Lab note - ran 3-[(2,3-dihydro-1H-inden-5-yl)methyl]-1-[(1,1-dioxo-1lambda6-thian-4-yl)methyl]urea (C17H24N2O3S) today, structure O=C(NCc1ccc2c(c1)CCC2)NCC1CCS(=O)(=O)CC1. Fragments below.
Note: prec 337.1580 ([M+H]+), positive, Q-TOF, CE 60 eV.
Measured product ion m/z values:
<MZ>131.0863 91.0547 116.0626 81.0704 115.0548 129.0704 147.0485 79.0547 128.0629 103.0547 105.0705 77.0391</MZ>
<relInt>100 57 39 20 19 17 9 7 4 4 2 2</relInt>
<label>"C10H11+" "C7H7+" "C9H8+" "C6H9+" "C9H7+" "C10H9+" "C6H11O2S+" "C6H7+" "C10H8+" "C8H7+" "C8H9+" "C6H5+"</label>
